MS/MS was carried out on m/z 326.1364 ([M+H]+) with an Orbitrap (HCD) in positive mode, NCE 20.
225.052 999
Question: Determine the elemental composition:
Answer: C17H18F3NO2
Question: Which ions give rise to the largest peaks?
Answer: 225.052 C12H8F3O+
Question: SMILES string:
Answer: FC(F)(F)c1cccc(-c2ccc(CNCC3CCCO3)o2)c1
